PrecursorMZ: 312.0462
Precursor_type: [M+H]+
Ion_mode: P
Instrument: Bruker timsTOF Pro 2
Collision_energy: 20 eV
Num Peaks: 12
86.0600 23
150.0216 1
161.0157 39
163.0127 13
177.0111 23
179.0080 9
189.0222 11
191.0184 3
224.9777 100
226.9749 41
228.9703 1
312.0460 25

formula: C14H14ClNO3S
smiles: C1CN(S(=O)(=O)c2ccc(Cl)c3ccccc23)CCO1
